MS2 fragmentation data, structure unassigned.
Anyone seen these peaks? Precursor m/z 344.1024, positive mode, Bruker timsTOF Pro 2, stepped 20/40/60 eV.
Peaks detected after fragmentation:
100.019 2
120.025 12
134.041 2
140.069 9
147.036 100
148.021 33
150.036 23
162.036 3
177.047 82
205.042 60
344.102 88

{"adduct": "[M+H]+", "formula": "C15H13F4N3O2", "smiles": "O=C(Cc1nc2cc(F)ccc2c(=O)[nH]1)N(CC(F)(F)F)C1CC1"}
